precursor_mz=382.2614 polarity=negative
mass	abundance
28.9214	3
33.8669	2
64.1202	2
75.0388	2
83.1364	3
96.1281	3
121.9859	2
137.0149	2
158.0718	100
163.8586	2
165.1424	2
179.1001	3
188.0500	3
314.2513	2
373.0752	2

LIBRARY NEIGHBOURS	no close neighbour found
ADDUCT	[M-H]-
CANDIDATE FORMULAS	C22H33N5O (+0.4 ppm), C22H41NS2 (+1.7 ppm), C20H38N3O2P (-3.9 ppm), C19H39F2NO2S (+4.5 ppm); 19 CHNOPSFCl formulas within 10 ppm
FORMULA	C22H33N5O
FRAGMENTS	158.0718 C9H8N3-
NAME	1-{4-[(dimethylamino)methyl]cyclohexyl}-3-[3-phenyl-1-(propan-2-yl)-1H-pyrazol-5-yl]urea
SMILES	CC(C)n1nc(-c2ccccc2)cc1NC(=O)NC1CCC(CN(C)C)CC1
INSTRUMENT	Bruker timsTOF Pro 2
COLLISION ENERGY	60 eV
CCS	223.1
